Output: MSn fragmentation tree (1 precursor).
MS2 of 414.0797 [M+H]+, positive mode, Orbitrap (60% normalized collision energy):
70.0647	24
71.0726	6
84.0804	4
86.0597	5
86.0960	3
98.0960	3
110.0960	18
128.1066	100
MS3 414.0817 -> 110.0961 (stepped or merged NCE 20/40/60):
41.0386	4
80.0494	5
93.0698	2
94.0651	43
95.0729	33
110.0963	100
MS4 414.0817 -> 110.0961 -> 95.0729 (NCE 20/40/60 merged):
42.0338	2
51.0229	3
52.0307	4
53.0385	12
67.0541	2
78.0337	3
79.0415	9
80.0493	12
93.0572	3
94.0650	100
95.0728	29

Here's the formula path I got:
C18H22Cl2N3O2S+ -(C11H10Cl2N2O2S)-> C7H12N+ -(CH3)-> C6H9N+
Formula	C18H21Cl2N3O2S
Smiles	CC1CN(CC(=O)Nc2ncc(Cc3ccc(Cl)cc3Cl)s2)CC(C)O1
